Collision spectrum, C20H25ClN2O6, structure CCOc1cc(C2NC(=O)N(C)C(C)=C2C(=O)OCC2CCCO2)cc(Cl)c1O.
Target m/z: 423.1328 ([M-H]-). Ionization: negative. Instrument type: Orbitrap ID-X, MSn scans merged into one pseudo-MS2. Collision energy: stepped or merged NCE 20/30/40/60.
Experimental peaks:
intense, > 30 % | 380.1254; 351.0862
moderate, 5–30 % | 423.1324; 352.0941; 240.0669; 222.0315; 170.0007; 141.9820
faint, ≤ 5 % | 250.0262; 249.0185; 239.0636; 198.0316; 186.0550; 168.9927; 158.0603; 154.9897
